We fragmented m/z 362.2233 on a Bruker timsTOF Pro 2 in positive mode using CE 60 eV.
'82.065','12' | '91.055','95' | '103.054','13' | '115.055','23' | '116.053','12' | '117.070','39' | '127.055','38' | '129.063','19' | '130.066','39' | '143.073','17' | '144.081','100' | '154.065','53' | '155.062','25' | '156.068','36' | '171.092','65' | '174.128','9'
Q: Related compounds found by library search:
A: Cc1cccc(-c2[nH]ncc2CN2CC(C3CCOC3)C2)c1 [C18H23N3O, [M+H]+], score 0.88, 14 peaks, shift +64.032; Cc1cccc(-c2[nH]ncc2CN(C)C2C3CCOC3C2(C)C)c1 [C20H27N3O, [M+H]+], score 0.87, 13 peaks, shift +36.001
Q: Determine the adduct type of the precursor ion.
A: [M+H]+
Q: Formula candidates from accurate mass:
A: C23H27N3O (+1.7 ppm), C18H33FNO3P (-6.0 ppm), C12H27N9O4 (-7.1 ppm), C14H30F3N3O4 (-7.8 ppm); 27 CHNOPSFCl formulas within 10 ppm
Q: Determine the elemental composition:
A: C23H27N3O
Q: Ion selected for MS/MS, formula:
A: C23H28N3O+
Q: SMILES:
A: Cc1cccc(-c2[nH]ncc2CN2CCCC(CO)(c3ccccc3)C2)c1
